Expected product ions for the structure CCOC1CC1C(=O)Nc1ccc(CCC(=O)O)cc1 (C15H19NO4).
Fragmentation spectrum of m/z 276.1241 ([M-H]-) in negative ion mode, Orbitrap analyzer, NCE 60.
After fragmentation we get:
+++ (above 30% of base peak) | 92.0500,118.0657,120.0813
++ (5-30%) | 41.0029,41.9981,55.0184,59.0133,65.0029,67.0184,83.0133,91.0422
